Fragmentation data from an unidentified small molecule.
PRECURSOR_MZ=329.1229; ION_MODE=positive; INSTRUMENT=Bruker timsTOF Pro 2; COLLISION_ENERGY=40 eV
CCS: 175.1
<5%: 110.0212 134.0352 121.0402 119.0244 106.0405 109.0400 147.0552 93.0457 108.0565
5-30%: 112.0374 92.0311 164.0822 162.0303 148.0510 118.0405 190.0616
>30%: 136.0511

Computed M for [M+H]+: 329.1229 - 1.0073 = 328.1156
Formula: C14H15F3N4O2, +2.8 ppm, RDBE 8 (one of 59 candidates at 10 ppm).
How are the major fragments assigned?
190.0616 C9H8N3O2+, loss of C5H8F3N
164.0822 C8H10N3O+, loss of C6H6F3NO
162.0303 C7H4N3O2+, loss of C7H12F3N
148.0510 C7H6N3O+, loss of C7H10F3NO
136.0511 C6H6N3O+, loss of C8H10F3NO
118.0405 C6H4N3+, loss of C8H12F3NO2
112.0374 C3H5F3N+, loss of C11H11N3O2
92.0311 C3H4F2N+, loss of C11H12FN3O2
Final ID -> C(F)(F)(F)CN1CC(c2nc(-c3cccnc3OCC)no2)C1 | C14H15F3N4O2
